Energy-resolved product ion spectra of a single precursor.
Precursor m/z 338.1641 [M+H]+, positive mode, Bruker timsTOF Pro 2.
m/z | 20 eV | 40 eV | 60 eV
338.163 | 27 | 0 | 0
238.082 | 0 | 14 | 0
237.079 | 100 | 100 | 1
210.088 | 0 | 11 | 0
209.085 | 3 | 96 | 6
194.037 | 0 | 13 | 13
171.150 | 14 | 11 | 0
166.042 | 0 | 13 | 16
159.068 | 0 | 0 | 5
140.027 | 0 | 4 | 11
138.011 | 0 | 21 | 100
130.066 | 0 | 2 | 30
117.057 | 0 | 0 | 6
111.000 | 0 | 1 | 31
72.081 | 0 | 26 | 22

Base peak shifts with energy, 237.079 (C12H14ClN2O+) first, then 138.011 (C7H5ClN+) at the top of the ramp.
FRAGMENTS	237.079 C12H14ClN2O+; 209.085 C11H14ClN2+; 194.037 C10H9ClNO+; 171.150 C9H19N2O+; 166.042 C9H9ClN+; 140.027 C7H7ClN+; 138.011 C7H5ClN+; 130.066 C9H8N+
FORMULA	C17H24ClN3O2
SMILES	CCN(CC)C(=O)CN(C)C1CCN(c2ccccc2Cl)C1=O
